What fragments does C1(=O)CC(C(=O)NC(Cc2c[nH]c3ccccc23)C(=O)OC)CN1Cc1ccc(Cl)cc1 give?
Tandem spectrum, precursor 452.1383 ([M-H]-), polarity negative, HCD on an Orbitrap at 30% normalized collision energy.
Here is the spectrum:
124.0393 | 14.6 [C6H6NO2-]
138.0185 | 5.9
170.0445 | 32.6 [C7H8NO4-]
223.0264 | 4.3
263.0576 | 2.3 [C13H12ClN2O2-]
291.0522 | 100.0 [C14H12ClN2O3-]
323.0782 | 21.8 [C15H16ClN2O4-]
